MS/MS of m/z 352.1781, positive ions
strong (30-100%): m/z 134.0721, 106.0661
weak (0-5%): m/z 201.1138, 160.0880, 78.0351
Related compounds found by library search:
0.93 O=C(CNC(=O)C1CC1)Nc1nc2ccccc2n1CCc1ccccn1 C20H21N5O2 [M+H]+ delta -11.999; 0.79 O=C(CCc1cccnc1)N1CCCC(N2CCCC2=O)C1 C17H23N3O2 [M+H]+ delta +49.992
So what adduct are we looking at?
[M+H]+
Which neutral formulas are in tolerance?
C19H21N5O2 (+3.7 ppm), C14H27FN3O4P (-4.3 ppm), C14H21F4N5O (+7.4 ppm); 38 CHNOPSFCl formulas within 10 ppm
So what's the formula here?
C19H21N5O2
MS2 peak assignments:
160.0880 C9H10N3+; 134.0721 C7H8N3+; 106.0661 C7H8N+; 78.0351 C5H4N+
In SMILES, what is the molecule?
CC(=O)NC(C)C(=O)Nc1nc2ccccc2n1CCc1ccccn1
MS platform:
Bruker timsTOF Pro 2
Collision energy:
40 eV
